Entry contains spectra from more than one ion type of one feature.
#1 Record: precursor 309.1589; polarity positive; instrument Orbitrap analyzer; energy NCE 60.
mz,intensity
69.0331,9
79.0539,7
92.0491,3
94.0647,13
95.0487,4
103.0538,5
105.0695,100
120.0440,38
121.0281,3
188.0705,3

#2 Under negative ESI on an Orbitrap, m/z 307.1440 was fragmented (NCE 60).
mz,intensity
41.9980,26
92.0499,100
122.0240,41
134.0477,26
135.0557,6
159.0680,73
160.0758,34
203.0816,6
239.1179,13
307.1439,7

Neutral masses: 308.1516 from 309.1589 as [M+H]+, 308.1513 from 307.1440 as [M-H]-.
What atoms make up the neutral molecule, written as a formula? C19H20N2O2. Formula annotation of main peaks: from the [M-H]- precursor, 160.0758 C10H10NO-; 159.0680 C10H9NO-; 134.0477 C7H6N2O-; 92.0499 C6H6N-; 41.9980 CNO-. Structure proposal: CC(NC(=O)c1ccc(NC(=O)C2CC2)cc1)c1ccccc1. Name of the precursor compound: 4-[(cyclopropylcarbonyl)amino]-N-(1-phenylethyl)benzamide.
